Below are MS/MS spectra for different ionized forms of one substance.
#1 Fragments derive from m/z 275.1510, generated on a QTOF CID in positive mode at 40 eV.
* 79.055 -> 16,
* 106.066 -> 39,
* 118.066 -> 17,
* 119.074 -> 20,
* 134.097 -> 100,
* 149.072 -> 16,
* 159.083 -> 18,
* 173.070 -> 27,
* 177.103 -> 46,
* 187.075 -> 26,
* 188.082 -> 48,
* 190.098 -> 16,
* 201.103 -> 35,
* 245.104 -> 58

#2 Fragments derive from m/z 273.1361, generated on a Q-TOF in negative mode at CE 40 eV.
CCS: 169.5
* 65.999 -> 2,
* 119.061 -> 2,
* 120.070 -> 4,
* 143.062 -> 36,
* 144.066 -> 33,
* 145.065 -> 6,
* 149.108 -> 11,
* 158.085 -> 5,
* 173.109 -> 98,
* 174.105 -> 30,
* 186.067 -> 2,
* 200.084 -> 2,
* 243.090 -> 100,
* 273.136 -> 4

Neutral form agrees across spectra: 274.1437 from 275.1510 as [M+H]+; 274.1434 from 273.1361 as [M-H]-.
- Composition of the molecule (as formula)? C14H18N4O2
- Which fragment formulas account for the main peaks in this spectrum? from the [M+H]+ precursor, 245.104 C12H13N4O2+, 188.082 C10H10N3O+, 134.097 C9H12N+, 119.074 C8H9N+, 106.066 C7H8N+
- Which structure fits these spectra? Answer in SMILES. CCN(C)c1cccc(Nc2cc(=O)n(C)c(=O)[nH]2)c1
